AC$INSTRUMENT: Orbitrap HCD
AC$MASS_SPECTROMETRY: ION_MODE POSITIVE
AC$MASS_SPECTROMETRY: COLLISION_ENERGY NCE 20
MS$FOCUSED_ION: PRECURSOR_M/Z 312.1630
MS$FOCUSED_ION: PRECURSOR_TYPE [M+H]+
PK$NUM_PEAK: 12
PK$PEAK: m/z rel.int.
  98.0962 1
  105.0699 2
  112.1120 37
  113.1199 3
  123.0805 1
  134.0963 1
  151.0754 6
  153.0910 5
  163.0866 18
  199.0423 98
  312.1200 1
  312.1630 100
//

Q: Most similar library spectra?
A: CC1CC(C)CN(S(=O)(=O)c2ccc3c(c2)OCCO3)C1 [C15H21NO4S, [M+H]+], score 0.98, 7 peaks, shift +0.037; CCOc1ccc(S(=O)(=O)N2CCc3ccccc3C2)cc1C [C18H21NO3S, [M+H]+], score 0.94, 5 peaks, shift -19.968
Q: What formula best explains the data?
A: C16H25NO3S
Q: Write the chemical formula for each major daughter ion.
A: 199.0423 C9H11O3S+; 112.1120 C7H14N+
Q: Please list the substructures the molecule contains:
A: methoxy, sulfonamide, benzene ring, piperidine
Q: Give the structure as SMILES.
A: C1C(C)CC(C)CN1S(=O)(=O)c1cc(C)c(OC)c(C)c1
